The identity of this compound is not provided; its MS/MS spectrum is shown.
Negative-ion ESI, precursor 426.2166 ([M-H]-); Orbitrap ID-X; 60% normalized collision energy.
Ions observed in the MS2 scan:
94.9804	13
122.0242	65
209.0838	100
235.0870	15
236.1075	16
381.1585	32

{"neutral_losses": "C2H7N (dimethylamine or ethylamine) to 381.1585", "formula": "C27H29N3O2", "smiles": "Cc1ccccc1C(=O)Nc1ccc(C(=O)N2CCCC(N(C)C)c3ccccc32)cc1", "name": "Mozavaptan"}
